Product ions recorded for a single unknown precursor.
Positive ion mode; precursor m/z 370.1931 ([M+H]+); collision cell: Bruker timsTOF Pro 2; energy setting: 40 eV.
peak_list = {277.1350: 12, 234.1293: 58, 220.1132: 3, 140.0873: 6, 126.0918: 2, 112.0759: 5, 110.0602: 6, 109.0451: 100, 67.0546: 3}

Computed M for [M+H]+: 370.1931 - 1.0073 = 369.1858
formula_candidates=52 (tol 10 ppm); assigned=C21H24FN3O2; error=+1.5 ppm; rdbe=11
Product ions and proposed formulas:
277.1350 C15H18FN2O2+, loss of C6H7N
234.1293 C14H17FNO+, loss of C7H8N2O
220.1132 C13H15FNO+, loss of C8H10N2O
140.0873 C8H11FN+, loss of C13H14N2O2
112.0759 C6H10NO+, loss of C15H15FN2O
110.0602 C6H8NO+, loss of C15H17FN2O
109.0451 C7H6F+, loss of C14H19N3O2; fluorobenzyl
Fragments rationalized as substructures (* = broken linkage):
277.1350 *C(=O)N1CCC(C(=O)N(C)Cc2cccc(F)c2)CC1
234.1293 *CCC(CC*)C(=O)N(C)Cc1cccc(F)c1
140.0873 *N(C)Cc1cccc(F)c1
109.0451 *Cc1cccc(F)c1
Everything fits N4-[(3-fluorophenyl)methyl]-N4-methyl-N1-phenylpiperidine-1,4-dicarboxamide, C21H24FN3O2, SMILES CN(Cc1cccc(F)c1)C(=O)C1CCN(C(=O)Nc2ccccc2)CC1.
